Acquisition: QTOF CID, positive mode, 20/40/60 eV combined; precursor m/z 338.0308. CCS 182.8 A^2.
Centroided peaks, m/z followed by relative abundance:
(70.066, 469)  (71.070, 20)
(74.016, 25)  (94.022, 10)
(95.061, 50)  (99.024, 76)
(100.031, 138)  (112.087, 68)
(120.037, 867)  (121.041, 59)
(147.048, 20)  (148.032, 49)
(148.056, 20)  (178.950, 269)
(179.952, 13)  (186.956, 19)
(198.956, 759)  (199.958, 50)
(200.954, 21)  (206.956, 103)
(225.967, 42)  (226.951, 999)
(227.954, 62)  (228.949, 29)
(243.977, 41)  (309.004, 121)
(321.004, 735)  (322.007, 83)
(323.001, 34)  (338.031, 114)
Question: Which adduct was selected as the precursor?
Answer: [M+H]+
Question: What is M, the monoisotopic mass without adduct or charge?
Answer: 337.0226
Question: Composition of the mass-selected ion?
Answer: C14H14BrFN3O+
Question: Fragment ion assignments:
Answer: 321.004 C14H11BrFN2O+, 198.956 C8H5BrF+, 120.037 C8H5F+
Question: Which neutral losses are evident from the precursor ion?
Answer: H3N (ammonia) to 321.004
Question: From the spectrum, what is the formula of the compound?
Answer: C14H13BrFN3O
Question: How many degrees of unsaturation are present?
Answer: 9
Question: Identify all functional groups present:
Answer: primary amine, benzene ring, aryl fluoride, aryl bromide
Question: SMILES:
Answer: NC1(c2noc(C=Cc3cc(Br)ccc3F)n2)CCC1
